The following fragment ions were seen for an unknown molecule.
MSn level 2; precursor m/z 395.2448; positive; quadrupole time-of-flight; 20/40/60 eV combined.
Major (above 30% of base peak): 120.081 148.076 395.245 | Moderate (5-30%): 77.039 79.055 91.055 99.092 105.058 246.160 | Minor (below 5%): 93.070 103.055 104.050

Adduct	[M+H]+
Neutral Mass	394.2369
Precursor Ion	C23H31N4O2+
Fragments	246.160 C14H20N3O+; 148.076 C9H10NO+; 120.081 C8H10N+; 105.058 C7H7N+; 99.092 C5H11N2+
Diagnostic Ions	77.039 = phenyl
Formula	C23H30N4O2
Rdbe	11
Groups	amide; tertiary amine; aniline nitrogen; benzene ring; piperazine
Smiles	Cc1cccc(C)c1NC(=O)CN1CCN(C(=O)c2cccc(N(C)C)c2)CC1
